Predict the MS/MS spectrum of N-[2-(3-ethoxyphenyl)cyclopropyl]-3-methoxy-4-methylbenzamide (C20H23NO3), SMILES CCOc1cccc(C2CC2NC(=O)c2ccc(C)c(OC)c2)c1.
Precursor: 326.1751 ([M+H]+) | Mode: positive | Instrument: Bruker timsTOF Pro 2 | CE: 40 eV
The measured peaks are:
- intense: 149.061, 133.066, 121.066, 91.055
- moderate: 105.071, 161.097, 77.039
- faint: 106.042, 93.071, 117.071, 115.055
CCS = 179.5
